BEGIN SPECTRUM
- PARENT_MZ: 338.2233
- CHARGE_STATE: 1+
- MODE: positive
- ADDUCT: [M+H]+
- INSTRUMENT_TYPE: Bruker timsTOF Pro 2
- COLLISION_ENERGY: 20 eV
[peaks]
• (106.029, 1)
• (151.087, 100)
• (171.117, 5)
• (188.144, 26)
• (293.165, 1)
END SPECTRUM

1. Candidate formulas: C21H27N3O (+1.8 ppm), C11H28FN9S (-3.6 ppm), C15H29F2N3O3 (-5.0 ppm), C10H27N9O4 (-7.6 ppm); 17 CHNOPSFCl formulas within 10 ppm
2. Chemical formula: C21H27N3O
3. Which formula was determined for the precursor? C21H28N3O+
4. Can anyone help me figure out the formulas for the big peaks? 188.144 C13H18N+, 171.117 C13H15+, 151.087 C8H11N2O+
5. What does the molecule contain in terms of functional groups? amide; tertiary amine; benzene ring
6. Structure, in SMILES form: CN(C)C(=O)c1ccc(CN2CC3CCCCC32c2ccccc2)[nH]1
